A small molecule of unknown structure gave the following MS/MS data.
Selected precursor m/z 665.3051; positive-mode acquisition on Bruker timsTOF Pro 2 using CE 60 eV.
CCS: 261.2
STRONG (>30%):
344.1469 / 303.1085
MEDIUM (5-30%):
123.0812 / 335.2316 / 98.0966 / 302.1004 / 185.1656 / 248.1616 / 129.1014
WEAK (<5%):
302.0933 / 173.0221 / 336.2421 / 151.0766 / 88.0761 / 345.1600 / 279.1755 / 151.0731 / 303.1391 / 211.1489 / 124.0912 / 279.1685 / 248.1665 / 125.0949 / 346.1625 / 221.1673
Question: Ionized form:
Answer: [2M+Na]+
Question: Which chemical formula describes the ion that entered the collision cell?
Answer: C34H46N2NaO10+
Question: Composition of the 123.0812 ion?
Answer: C8H11O+
Question: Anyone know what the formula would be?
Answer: C17H23NO5
Question: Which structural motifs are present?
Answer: amide, alcohol, methoxy, benzene ring, piperidine
Question: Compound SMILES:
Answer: C=CCOc1ccc(C(=O)N2CCCC(O)(CO)C2)cc1OC
Question: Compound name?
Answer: 3-(hydroxymethyl)-1-[3-methoxy-4-(prop-2-en-1-yloxy)benzoyl]piperidin-3-ol
